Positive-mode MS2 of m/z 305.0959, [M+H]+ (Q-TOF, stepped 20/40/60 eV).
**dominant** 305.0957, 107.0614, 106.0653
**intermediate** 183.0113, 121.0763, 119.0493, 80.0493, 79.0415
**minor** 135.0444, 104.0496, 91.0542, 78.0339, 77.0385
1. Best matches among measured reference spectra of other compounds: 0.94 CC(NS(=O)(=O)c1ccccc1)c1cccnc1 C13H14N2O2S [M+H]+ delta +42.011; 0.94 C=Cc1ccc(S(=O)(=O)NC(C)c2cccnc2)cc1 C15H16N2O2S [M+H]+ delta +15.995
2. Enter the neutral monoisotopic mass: 304.0882
3. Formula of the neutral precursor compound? C15H16N2O3S
4. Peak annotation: 107.0614 C6H7N2+, 106.0653 C7H8N+, 79.0415 C5H5N+
5. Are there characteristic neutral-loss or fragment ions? 91.0542 = benzyl/tropylium; 77.0385 = phenyl
6. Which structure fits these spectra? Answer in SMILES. CC(NS(=O)(=O)c1ccc2c(c1)CCO2)c1cccnc1
